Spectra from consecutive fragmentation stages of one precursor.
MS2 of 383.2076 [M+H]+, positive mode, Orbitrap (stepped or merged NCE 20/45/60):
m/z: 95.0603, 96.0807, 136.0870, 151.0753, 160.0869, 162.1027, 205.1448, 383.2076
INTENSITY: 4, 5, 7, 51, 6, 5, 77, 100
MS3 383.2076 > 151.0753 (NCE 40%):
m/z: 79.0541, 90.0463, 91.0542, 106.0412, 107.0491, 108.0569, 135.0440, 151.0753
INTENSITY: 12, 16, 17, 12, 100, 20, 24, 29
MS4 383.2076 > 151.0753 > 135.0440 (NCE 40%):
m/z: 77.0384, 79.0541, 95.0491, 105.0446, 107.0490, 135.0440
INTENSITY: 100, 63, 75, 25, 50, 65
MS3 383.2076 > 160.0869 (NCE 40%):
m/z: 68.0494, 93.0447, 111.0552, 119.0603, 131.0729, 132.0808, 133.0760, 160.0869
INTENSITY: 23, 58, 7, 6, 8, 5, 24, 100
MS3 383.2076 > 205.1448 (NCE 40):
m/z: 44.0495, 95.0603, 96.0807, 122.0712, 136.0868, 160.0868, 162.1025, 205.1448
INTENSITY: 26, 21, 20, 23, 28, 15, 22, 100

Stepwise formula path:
C21H27N4O3+ -(C12H16N4O)-> C9H11O2+ -(CH4)-> C8H7O2+
C21H27N4O3+ -(C12H17NO3)-> C9H10N3+
C21H27N4O3+ -(C10H10O3)-> C11H17N4+
{"formula": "C21H26N4O3", "smiles": "COc1ccc(CC(=O)N2CC3CN(c4nccc(C)n4)CC3C2)cc1OC"}
